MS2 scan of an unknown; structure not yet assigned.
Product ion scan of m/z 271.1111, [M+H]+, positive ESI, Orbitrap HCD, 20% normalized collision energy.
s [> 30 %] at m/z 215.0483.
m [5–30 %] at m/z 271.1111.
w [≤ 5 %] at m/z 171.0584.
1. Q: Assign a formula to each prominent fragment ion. 215.0483 C8H11N2O3S+, 171.0584 C7H11N2OS+
2. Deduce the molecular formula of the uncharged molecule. C12H18N2O3S
3. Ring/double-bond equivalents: 5
4. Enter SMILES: CC(C)(C)OC(=O)Nc1cccc(S(C)(=N)=O)c1
